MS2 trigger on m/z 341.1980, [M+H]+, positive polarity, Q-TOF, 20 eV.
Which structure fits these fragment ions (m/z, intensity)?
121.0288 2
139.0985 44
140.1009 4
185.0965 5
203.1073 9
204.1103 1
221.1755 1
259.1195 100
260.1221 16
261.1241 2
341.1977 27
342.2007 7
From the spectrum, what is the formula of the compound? C19H24N4O2. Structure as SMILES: C1CCC(Oc2ccccc2C(=O)NCc2nncn2C2CC2)CC1.
